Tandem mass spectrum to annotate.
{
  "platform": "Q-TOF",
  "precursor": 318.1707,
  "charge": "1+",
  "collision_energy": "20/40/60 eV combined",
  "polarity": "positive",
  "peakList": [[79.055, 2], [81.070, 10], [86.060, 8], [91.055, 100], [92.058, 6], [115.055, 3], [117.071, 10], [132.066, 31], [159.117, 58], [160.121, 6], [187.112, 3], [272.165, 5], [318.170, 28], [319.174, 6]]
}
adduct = [M+H]+
neutral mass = 317.1627
precursor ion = C18H24NO4+
neutral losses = CH2O2 (formic acid (or H2O + CO)) to 272.165
formula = C18H23NO4
rdbe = 8
groups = carboxylic acid, amide, benzene ring, morpholine
smiles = O=C(O)C1CN(C(=O)C2CCC(c3ccccc3)CC2)CCO1
